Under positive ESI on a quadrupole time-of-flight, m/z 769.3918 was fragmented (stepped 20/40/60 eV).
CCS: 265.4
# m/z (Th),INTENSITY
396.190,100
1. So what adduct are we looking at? [2M+Na]+
2. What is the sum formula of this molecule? C20H27N3O4
3. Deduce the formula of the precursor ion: C40H54N6NaO8+
